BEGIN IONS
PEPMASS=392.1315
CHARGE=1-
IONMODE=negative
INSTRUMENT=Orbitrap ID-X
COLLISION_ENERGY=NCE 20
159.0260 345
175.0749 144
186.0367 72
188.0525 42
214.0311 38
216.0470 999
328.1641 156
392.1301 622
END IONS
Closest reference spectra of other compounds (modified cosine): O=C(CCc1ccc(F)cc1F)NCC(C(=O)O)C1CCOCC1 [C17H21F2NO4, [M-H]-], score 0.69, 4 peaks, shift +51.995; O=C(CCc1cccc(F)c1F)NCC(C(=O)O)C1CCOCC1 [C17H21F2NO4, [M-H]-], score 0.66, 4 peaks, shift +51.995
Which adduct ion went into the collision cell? [M-H]-
Formula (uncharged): C23H23NO3S
Annotate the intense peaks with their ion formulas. 188.0525 C11H10NS-; 186.0367 C11H8NS-; 175.0749 C11H11O2-; 159.0260 C10H7S-
Inferred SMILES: COc1ccc2c(c1)CCCC2(O)CNC(=O)c1ccc(-c2ccsc2)cc1
Which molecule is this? N-[(1-hydroxy-6-methoxy-1,2,3,4-tetrahydronaphthalen-1-yl)methyl]-4-(thiophen-3-yl)benzamide
